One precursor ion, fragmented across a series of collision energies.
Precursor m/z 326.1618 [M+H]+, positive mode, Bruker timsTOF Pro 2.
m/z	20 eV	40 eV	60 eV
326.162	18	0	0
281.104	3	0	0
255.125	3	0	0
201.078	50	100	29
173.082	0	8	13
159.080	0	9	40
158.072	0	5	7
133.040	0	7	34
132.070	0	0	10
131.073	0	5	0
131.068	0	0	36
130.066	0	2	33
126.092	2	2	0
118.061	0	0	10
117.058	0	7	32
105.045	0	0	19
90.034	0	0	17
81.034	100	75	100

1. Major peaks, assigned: 201.078 C10H9N4O+; 173.082 C9H9N4+; 133.040 C7H5N2O+; 105.045 C6H5N2+; 90.034 C6H4N+; 81.034 C5H5O+
2. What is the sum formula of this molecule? C17H19N5O2
3. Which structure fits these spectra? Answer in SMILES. N(Cc1ccnc(-n2cccn2)c1)C(=O)N(CC)Cc1ccco1
